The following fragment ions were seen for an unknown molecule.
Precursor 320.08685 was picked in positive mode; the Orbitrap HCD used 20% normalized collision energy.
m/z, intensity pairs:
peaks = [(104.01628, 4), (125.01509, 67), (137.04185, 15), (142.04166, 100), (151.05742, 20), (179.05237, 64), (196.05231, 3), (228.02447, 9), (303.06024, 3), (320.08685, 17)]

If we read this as [M+H]+, the neutral should be 320.08685 - 1.0073 = 319.0796 Da.
Elemental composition C17H18ClNOS (-0.6 ppm, RDBE 9), picked from 29 formulas within 5 ppm.
Here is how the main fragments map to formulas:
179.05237 C10H11OS+, loss of C7H8ClN
151.05742 C9H11S+, loss of C8H8ClNO
142.04166 C7H9ClN+, loss of C10H10OS
137.04185 C8H9S+, loss of C9H10ClNO
125.01509 C7H6Cl+, loss of C10H13NOS; chlorobenzyl
Annotation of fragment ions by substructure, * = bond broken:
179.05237 *C(=O)CCSc1ccc(C)cc1
151.05742 *CCSc1ccc(C)cc1
142.04166 *NCc1ccccc1Cl
137.04185 *CSc1ccc(C)cc1
Structure: C(CSc1ccc(C)cc1)C(=O)NCc1ccccc1Cl (C17H18ClNOS).
